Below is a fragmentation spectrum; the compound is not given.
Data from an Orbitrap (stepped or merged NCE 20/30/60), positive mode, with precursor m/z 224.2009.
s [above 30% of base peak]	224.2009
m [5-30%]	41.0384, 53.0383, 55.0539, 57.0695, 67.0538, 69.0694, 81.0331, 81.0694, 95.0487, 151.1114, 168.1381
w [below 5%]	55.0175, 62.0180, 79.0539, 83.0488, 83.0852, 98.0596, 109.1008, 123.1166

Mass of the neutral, [M+H]+ basis: 224.2009 - 1.0073 = 223.1936 Da
At 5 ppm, C14H25NO stands as the lone formula (error 0.0 ppm, RDBE 3).
Product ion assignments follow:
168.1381 C10H18NO+, loss of butene (C4H8)
95.0487 C6H7O+, loss of C8H19N
81.0694 C6H9+, loss of C8H17NO
81.0331 C5H5O+, loss of C9H21N
69.0694 C5H9+, loss of C9H17NO
67.0538 C5H7+, loss of C9H19NO
57.0695 C4H9+, loss of C10H17NO; butyl cation
55.0539 C4H7+, loss of C10H19NO
53.0383 C4H5+, loss of C10H21NO
For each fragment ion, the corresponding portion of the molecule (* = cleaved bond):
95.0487 *CC=CC=CC(*)=O
81.0331 *C=CC=CC(*)=O
69.0694 *CCCCC
Into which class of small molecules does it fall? Lipids and lipid-like molecules > Fatty Acyls
Which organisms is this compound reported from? Piper longum, Zanthoxylum gilletii, Piper nigrum and 36 more
Structure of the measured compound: Pellitorine, C14H25NO, CCCCCC=CC=CC(=O)NCC(C)C.
